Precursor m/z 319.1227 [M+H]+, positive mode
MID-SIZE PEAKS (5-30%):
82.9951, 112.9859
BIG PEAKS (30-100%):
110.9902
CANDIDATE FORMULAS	C15H18N4O2S (+1.2 ppm), C10H19ClN8S (+3.9 ppm), C9H21Cl2FN6O (+5.1 ppm), C17H16F2N2O2 (-8.0 ppm), C15H15FN4O3 (+8.2 ppm); 58 CHNOPSFCl formulas within 10 ppm
FORMULA	C15H18N4O2S
SMILES	O=C(c1ccsc1)N1CCN(Cc2nnc(C3CC3)o2)CC1
INSTRUMENT	Bruker timsTOF Pro 2
COLLISION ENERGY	60 eV
CCS	177.8
